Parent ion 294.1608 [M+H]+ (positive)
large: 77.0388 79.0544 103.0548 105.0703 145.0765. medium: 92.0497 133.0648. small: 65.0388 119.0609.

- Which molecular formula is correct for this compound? C18H19N3O
- Fragment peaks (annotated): 145.0765 C9H9N2+, 133.0648 C9H9O+, 119.0609 C7H7N2+, 105.0703 C8H9+, 103.0548 C8H7+, 77.0388 C6H5+
- Canonical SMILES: Cc1ccc(C)c(C(=O)NCCc2nc3ccccc3[nH]2)c1
- Instrument: Bruker timsTOF Pro 2
- Energy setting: 60 eV
- Collision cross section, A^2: 174.9
